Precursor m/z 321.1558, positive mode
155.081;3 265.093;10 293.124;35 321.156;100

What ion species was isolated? [M+H]+
Candidate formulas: C15H20N4O4 (+0.2 ppm), C10H21ClN8O2 (+2.9 ppm), C12H21FN4O5 (-3.4 ppm), C17H27Cl2F (+3.6 ppm); 18 CHNOPSFCl formulas within 5 ppm
Formula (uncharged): C15H20N4O4
MS2 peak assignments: 293.124 C13H17N4O4+; 265.093 C11H13N4O4+
Write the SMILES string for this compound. CCOC(=O)c1cnn(-c2nc(OCC)cc(OCC)n2)c1C
Identified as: ethyl 1-(4,6-diethoxy-2-pyrimidinyl)-5-methyl-1H-pyrazole-4-carboxylate
Instrument: Orbitrap ID-X
Which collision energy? NCE 20
